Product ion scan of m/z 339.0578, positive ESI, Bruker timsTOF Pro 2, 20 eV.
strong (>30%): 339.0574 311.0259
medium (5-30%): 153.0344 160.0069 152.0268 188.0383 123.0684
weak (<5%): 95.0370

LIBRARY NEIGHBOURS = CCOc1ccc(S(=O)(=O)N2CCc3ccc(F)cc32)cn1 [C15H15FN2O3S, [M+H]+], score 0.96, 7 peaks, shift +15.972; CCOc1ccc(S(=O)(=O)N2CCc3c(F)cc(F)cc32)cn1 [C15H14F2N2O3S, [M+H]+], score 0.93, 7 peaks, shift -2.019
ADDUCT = [M+H]+
FORMULA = C15H15ClN2O3S
FRAGMENTS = 311.0259 C13H12ClN2O3S+; 160.0069 C5H6NO3S+; 152.0268 C8H7ClN+
SMILES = CCOc1ccc(S(=O)(=O)N2CCc3ccc(Cl)cc32)cn1
NAME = 6-chloro-1-[(6-ethoxypyridin-3-yl)sulfonyl]-2,3-dihydro-1H-indole
